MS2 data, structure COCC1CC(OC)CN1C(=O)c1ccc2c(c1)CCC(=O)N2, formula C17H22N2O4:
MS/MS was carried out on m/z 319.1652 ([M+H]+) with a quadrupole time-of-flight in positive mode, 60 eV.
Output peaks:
<pre>
77.0400 0.06
91.0554 0.33
104.0506 0.26
117.0581 0.35
118.0661 1.00
132.0453 0.05
146.0609 0.50
174.0556 0.70
</pre>
Ion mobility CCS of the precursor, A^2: 178.9
